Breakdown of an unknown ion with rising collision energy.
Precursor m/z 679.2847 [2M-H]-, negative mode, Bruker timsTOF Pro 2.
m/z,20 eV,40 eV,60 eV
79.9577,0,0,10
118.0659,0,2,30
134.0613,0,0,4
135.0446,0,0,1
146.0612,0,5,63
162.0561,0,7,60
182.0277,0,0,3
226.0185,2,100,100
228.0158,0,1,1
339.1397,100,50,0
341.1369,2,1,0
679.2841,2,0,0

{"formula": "C16H24N2O4S", "smiles": "CN(C1CCCCC1)S(=O)(=O)Nc1cccc(CCC(=O)O)c1"}
